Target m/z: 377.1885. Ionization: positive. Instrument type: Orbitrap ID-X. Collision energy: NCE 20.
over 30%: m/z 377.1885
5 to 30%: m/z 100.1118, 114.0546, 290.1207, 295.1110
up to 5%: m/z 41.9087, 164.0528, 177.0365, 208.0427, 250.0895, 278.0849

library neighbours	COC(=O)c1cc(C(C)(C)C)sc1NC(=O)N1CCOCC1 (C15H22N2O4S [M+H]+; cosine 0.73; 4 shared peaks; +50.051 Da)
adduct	[M+H]+
candidate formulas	C23H24F4 (-0.5 ppm), C17H26F2N2O5 (+0.7 ppm), C14H31Cl2FN4O2 (+1.1 ppm), C20H28N2O3S (-2.2 ppm), C20H25FN2O4 (+3.7 ppm); 42 CHNOPSFCl formulas within 5 ppm
formula	C20H28N2O3S
groups	amide, morpholine, thiophene
name	N-CYCLOHEXYL-2-(MORPHOLINE-4-CARBONYL)-4,5,6,7-TETRAHYDRO-1-BENZOTHIOPHENE-5-CARBOXAMIDE
smiles	C1CCCCC1NC(=O)C1CCc2sc(C(=O)N3CCOCC3)cc2C1
